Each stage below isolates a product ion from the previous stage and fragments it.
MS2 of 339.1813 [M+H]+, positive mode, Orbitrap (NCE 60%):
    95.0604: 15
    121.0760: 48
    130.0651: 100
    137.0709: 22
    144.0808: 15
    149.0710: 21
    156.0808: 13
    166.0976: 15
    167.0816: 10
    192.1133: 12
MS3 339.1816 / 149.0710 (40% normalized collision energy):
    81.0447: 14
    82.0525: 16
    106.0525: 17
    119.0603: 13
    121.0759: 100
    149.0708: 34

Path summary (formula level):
C19H23N4O2+, minus C11H14N2O gives C8H9N2O+
FORMULA	C19H22N4O2
SMILES	c1(CC(CO)NC(=O)C2CCc3nccn3C2)c[nH]c2ccccc12
